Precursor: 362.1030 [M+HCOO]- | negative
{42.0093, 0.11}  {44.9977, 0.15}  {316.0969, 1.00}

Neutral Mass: 317.1043
Formula: C15H16ClN5O
Fragments: 316.0969 C15H15ClN5O-
Name: N-{[5-(2-chlorophenyl)furan-2-yl]methyl}-1-propyl-1H-tetrazol-5-amine
Smiles: CCCn1nnnc1NCc1ccc(-c2ccccc2Cl)o1
Instrument: Orbitrap ID-X
Collision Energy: NCE 15
